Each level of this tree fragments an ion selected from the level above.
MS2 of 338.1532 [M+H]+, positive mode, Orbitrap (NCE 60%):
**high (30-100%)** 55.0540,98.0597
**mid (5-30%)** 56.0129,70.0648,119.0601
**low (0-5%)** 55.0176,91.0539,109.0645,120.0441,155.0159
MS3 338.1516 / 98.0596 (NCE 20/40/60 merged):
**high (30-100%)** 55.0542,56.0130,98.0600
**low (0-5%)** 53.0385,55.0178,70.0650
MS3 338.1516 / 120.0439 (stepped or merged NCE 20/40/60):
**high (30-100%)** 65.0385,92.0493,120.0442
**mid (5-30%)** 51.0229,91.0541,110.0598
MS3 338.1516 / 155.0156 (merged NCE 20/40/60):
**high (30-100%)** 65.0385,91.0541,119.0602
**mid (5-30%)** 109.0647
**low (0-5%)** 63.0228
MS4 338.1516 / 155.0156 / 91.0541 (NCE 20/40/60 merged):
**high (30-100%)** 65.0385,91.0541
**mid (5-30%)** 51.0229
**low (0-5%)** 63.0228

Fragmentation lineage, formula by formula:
C16H24N3O3S+, minus C11H16N2O2S gives C5H8NO+
C16H24N3O3S+, minus C9H18N2O2S gives C7H6NO+
C16H24N3O3S+, minus C9H17N3O gives C7H7O2S+, minus O2S gives C7H7+
1. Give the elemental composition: C16H23N3O3S
2. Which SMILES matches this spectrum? C(=O)(N1CCCC1)N1CCN(S(=O)(=O)c2ccc(C)cc2)CC1
